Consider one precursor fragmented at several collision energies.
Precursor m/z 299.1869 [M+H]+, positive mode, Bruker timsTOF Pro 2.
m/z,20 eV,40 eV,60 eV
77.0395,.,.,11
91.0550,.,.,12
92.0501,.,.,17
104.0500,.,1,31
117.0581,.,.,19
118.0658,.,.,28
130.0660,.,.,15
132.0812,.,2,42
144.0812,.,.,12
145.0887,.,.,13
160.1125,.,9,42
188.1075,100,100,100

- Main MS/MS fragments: 188.1075 C12H14NO+, 160.1125 C11H14N+, 145.0887 C10H11N+, 144.0812 C10H10N+, 132.0812 C9H10N+, 130.0660 C9H8N+, 118.0658 C8H8N+, 117.0581 C8H7N+
- Elemental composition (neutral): C17H22N4O
- Structure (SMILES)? c1cnc(CN(C)C(=O)c2ccc(N3CCCCC3)cc2)[nH]1
